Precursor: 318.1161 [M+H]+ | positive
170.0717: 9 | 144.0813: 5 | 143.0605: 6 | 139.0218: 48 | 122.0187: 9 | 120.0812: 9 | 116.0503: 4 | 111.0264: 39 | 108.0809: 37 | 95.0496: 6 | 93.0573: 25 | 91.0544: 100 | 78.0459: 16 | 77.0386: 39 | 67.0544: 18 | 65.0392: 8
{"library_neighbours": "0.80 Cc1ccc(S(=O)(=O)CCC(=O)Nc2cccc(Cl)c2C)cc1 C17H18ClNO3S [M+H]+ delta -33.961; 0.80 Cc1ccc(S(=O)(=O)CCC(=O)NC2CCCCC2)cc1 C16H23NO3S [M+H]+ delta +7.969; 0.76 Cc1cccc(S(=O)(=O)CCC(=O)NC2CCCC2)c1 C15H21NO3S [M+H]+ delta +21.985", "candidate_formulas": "C17H19NO3S (+0.8 ppm), C12H14F3N5O2 (-3.6 ppm), C9H24ClN5OS2 (-7.1 ppm), C9H20FN3O6S (+9.9 ppm); 49 CHNOPSFCl formulas within 10 ppm", "formula": "C17H19NO3S", "fragments": "139.0218 C7H7OS+, 91.0544 C7H7+, 77.0386 C6H5+", "smiles": "Cc1ccc(S(=O)(=O)CCC(=O)Nc2ccccc2C)cc1", "instrument": "Bruker timsTOF Pro 2", "collision_energy": "60 eV", "ccs": "175.6"}
